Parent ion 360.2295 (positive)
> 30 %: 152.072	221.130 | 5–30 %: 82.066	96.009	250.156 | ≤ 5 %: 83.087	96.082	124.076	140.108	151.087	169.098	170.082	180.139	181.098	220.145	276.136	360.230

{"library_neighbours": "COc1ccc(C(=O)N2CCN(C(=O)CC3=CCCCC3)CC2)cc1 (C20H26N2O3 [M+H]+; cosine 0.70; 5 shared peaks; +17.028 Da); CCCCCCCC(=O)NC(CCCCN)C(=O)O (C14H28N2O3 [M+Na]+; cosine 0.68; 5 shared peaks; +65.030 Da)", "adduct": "[M+H]+", "formula": "C20H29N3O3", "rdbe": "8", "smiles": "CC(C)(C)c1nc(C(=O)N2CC3(CN(C(=O)CC4CC4(C)C)C3)C2)co1", "instrument": "Bruker timsTOF Pro 2", "collision_energy": "40 eV", "ccs": "206.9"}
